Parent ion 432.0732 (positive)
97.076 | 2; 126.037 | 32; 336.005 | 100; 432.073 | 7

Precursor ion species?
[M+H]+
Deduce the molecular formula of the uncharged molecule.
C20H22BrN3OS
Give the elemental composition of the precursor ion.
C20H23BrN3OS+
What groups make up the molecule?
amide, benzene ring, thiophene, pyrazole, aryl bromide
SMILES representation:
Cc1cc(C)n(C(CNC(=O)CCc2ccccc2Br)c2cccs2)n1
Instrument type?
Orbitrap ID-X
Energy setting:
NCE 15
